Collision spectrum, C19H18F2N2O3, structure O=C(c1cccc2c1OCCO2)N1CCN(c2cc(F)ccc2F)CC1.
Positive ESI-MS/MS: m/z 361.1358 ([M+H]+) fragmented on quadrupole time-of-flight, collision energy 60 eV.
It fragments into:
Major [above 30% of base peak]	107.013 [C6H3O2+], 163.039 [C9H7O3+]
Moderate [5-30%]	77.039, 79.055, 107.050 [C7H7O+], 121.029 [C7H5O2+], 135.045 [C8H7O2+], 137.024 [C7H5O3+]
Minor [below 5%]	79.018, 91.018 [C6H3O+], 93.034 [C6H5O+], 109.029 [C6H5O2+], 119.013 [C7H3O2+]
CCS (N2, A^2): 183.2
